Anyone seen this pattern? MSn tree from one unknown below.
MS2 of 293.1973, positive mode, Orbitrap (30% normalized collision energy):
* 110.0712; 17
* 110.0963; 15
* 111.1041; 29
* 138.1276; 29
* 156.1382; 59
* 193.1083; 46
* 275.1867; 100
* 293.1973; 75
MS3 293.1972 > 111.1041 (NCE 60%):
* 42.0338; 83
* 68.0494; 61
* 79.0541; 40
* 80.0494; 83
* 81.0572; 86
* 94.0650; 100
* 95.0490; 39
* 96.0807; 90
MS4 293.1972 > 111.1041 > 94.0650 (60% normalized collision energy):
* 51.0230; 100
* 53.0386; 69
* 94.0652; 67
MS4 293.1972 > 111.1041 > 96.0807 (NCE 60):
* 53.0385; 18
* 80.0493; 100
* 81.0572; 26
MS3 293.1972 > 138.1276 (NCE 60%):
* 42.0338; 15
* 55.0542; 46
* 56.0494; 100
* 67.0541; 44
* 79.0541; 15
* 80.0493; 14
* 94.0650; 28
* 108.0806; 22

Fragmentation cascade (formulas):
C15H25N4O2+ -(C8H12N3O2)-> C7H13N+ -(CH5)-> C6H8N+
C15H25N4O2+ -(C8H12N3O2)-> C7H13N+ -(CH3)-> C6H10N+
C15H25N4O2+ -(C6H9N3O2)-> C9H16N+
- Adduct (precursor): [M+H]+
- Elemental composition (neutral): C15H24N4O2
- Translate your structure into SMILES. C1CC(O)C(C)(C)CN1C1CCN(c2cnn(C)c2)C1=O
